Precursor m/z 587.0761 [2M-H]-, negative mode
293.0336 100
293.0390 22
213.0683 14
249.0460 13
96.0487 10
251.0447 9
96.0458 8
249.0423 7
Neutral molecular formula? C13H11ClN2O4. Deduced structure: Cc1nc(C)c(C(=O)Nc2cc(Cl)cc(C(=O)O)c2)o1. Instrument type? Bruker timsTOF Pro 2. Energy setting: 20/40/60 eV combined. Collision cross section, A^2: 241.0.
